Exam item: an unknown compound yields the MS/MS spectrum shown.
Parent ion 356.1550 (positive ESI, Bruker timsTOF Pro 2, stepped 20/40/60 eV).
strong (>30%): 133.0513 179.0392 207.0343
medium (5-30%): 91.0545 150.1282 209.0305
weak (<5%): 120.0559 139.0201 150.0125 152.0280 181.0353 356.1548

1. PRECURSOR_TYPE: [M+H]+
2. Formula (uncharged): C18H21N5OS
3. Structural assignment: CC(C)N(Cc1ccccc1)C(=O)CSc1ncnc2c1cnn2C
